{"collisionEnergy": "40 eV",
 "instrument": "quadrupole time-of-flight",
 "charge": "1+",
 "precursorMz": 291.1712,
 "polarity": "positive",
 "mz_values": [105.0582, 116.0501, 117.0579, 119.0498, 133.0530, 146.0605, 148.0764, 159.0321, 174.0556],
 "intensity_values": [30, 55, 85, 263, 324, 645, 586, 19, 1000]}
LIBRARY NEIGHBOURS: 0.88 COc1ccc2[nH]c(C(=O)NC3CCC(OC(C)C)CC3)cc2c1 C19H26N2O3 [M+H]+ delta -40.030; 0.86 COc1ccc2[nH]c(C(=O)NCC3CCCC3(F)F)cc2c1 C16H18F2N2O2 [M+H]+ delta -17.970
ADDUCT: [M+H]+
NEUTRAL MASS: 290.1630
FORMULA: C16H22N2O3
SMILES: CCCC(C)(CO)NC(=O)c1cc2cc(OC)ccc2[nH]1
